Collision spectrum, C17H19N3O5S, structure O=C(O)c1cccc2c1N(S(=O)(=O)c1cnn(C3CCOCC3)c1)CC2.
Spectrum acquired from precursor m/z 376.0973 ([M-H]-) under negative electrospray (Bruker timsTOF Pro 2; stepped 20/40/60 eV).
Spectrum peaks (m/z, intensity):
**strong (>30%)** 215.048, 332.107 [C16H18N3O3S-]
**medium (5-30%)** 93.045 [C5H5N2-], 123.068, 151.087 [C8H11N2O-], 184.084, 231.045, 268.143, 376.101
**weak (<5%)** 122.072, 144.045, 201.016, 305.095
CCS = 191.9
